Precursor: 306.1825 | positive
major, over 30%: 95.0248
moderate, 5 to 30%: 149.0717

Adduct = [M+H]+
Candidate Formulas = C14H28NO4P (-1.2 ppm), C16H23N3O3 (+4.2 ppm), C16H23F4N (-4.7 ppm), C13H24F5NO (-8.5 ppm), C21H23NO (-9.0 ppm); 18 CHNOPSFCl formulas within 10 ppm
Formula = C16H23N3O3
Fragments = 149.0717 C8H9N2O+, 95.0248 C4H3N2O+
Name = 1-(cyclopropylmethyl)-N-[(1R,3R)-3-hydroxy-7-oxaspiro[3.5]nonan-1-yl]-1H-pyrazole-4-carboxamide
Smiles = O=C(NC1CC(O)C12CCOCC2)c1cnn(CC2CC2)c1
Instrument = Bruker timsTOF Pro 2
Collision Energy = 60 eV
